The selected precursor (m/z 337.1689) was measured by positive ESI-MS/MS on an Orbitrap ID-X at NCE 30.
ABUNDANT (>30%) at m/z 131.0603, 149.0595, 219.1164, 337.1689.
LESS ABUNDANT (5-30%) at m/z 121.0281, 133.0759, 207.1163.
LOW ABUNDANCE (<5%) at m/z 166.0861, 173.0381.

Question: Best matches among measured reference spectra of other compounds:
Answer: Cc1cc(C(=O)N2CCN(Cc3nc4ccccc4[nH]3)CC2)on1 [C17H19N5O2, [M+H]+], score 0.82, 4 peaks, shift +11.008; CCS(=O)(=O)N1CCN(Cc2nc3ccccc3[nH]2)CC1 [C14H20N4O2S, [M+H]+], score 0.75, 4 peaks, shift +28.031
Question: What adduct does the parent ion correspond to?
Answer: [M+H]+
Question: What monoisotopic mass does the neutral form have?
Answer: 336.1620
Question: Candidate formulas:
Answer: C16H24N4O2S (-1.1 ppm), C13H22F2N4O4 (+2.1 ppm), C13H25FN4O3S (-4.5 ppm); 19 CHNOPSFCl formulas within 5 ppm
Question: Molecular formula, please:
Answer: C16H24N4O2S
Question: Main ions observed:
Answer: 219.1164 C9H19N2O2S+; 207.1163 C8H19N2O2S+; 173.0381 C6H9N2O2S+; 133.0759 C8H9N2+; 131.0603 C8H7N2+
Question: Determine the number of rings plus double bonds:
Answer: 7
Question: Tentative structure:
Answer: CCCCS(=O)(=O)N1CCN(Cc2nc3ccccc3[nH]2)CC1
